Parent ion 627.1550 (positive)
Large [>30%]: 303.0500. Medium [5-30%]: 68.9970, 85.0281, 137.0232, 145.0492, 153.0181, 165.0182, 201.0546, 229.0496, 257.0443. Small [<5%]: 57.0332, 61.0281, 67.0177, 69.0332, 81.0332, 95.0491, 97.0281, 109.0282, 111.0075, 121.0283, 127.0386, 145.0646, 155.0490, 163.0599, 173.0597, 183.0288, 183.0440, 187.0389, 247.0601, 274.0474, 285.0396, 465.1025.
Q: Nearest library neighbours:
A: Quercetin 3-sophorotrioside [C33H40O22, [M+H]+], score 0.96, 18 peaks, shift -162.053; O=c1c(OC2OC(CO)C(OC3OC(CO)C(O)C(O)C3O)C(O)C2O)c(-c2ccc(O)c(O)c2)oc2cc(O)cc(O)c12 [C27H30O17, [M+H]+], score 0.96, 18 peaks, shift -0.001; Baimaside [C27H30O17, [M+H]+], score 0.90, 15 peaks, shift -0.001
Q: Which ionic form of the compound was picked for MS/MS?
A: [M+H]+
Q: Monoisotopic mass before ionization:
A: 626.1483
Q: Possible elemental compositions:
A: C27H30O17 (-0.9 ppm), C16H23F5N10O11 (+1.5 ppm), C19H28F2N10O8S2 (-3.8 ppm), C30H20F6N6O3 (-3.8 ppm); 568 CHNOPSFCl formulas within 5 ppm
Q: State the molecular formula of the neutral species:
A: C27H30O17
Q: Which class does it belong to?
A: Phenylpropanoids and polyketides / Flavonoids
Q: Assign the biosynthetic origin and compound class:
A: Shikimates and Phenylpropanoids / Flavonoids / Flavonols
Q: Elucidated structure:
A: O=c1c(OC2OC(COC3OC(CO)C(O)C(O)C3O)C(O)C(O)C2O)c(-c2ccc(O)c(O)c2)oc2cc(O)cc(O)c12
Q: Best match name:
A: Quercetin 3-gentiobioside
Q: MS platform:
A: Orbitrap ID-X, MSn scans merged into one pseudo-MS2
Q: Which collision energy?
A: merged NCE 15/20/40/60
